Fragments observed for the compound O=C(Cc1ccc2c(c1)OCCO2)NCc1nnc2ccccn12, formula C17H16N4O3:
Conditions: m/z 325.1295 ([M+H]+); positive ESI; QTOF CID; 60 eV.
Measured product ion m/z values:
Moderate [5–30 %]: 77.0388 93.0449 121.0637
Major [> 30 %]: 78.0340 120.0562 123.0445 132.0562 149.0605
CCS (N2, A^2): 177.6
